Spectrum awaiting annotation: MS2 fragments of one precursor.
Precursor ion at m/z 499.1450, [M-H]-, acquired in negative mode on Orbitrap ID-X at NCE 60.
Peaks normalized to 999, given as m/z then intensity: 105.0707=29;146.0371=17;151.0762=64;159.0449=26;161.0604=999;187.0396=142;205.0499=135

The [M-H]- assignment implies a neutral mass of 499.1450 + 1.0073 = 500.1523 Da.
My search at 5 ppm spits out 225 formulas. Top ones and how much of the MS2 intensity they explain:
C28H30Cl2O4 +0.3 ppm, 100%
C20H24N10O2S2 -0.5 ppm, 100%
C27H30ClO5P +0.7 ppm, 100%
C22H28O13 -1.4 ppm, 100%
Result: C22H28O13 (-1.4 ppm, RDBE 9). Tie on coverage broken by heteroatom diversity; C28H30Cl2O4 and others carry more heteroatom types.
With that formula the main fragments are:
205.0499 C11H9O4-, loss of C11H18O9
187.0396 C11H7O3-, loss of C11H20O10
161.0604 C10H9O2-, loss of C12H18O11
Product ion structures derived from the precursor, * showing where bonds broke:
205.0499 *Oc1cc2occc2cc1CCC(=O)O
187.0396 *c1cc2occc2cc1CCC(=O)O
161.0604 *CCc1cc2ccoc2cc1O*
Record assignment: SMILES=O=C(O)CCc1cc2ccoc2cc1OC1OC(COC2OCC(O)(CO)C2O)C(O)C(O)C1O; formula=C22H28O13
Structural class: Carbohydrates and carbohydrate conjugates
